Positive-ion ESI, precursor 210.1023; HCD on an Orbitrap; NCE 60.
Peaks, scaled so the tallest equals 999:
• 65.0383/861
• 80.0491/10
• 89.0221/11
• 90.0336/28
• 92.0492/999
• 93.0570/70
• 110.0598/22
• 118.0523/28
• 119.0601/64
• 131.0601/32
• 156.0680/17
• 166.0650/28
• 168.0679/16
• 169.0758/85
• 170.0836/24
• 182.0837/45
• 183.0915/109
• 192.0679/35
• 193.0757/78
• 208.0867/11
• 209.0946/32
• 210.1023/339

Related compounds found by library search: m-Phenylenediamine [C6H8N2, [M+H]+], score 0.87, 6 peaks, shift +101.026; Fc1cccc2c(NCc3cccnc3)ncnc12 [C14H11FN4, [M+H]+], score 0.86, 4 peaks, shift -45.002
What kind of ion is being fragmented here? [M+H]+
Anyone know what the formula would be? C13H11N3
Predicted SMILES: Nc1ccccc1-c1nc2ccccc2[nH]1
